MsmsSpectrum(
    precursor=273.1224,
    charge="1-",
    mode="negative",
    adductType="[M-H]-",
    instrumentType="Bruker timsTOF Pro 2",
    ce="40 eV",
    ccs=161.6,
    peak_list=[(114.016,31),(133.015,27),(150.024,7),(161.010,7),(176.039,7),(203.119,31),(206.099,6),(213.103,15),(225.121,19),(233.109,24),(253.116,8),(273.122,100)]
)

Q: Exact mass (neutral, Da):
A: 274.1293
Q: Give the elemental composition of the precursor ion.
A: C13H16F3N2O-
Q: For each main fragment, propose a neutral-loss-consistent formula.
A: 253.116 C13H15F2N2O-; 233.109 C13H14FN2O-; 225.121 C12H15F2N2-; 213.103 C13H13N2O-; 203.119 C12H15N2O-; 161.010 C6H2F3NO-; 133.015 C5H2F3N-; 114.016 C5H2F2N-
Q: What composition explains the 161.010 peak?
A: C6H2F3NO-
Q: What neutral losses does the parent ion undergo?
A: FH (hydrogen fluoride) to 253.116
Q: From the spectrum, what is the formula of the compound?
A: C13H17F3N2O
Q: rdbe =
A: 5
Q: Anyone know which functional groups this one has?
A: amide, trifluoromethyl
Q: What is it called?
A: 3-methyl-1-[5-(trifluoromethyl)-1H-pyrrole-3-carbonyl]azepane
Q: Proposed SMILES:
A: CC1CCCCN(C(=O)c2c[nH]c(C(F)(F)F)c2)C1
